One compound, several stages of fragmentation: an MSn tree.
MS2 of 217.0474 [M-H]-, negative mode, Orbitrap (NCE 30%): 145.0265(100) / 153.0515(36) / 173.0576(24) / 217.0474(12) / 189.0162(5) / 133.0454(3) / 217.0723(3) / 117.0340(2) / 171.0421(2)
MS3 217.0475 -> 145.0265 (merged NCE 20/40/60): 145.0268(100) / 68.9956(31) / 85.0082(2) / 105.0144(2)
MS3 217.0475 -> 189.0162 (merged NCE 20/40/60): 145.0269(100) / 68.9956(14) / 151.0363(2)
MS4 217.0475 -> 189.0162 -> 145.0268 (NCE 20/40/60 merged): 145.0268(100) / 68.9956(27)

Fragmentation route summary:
C10H8F3O2- -(C3H4O2)-> C7H4F3-
C10H8F3O2- -(C2H4)-> C8H4F3O2- -(CO2)-> C7H4F3-
{"formula": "C10H9F3O2", "smiles": "O=C(O)CCc1ccc(C(F)(F)F)cc1"}
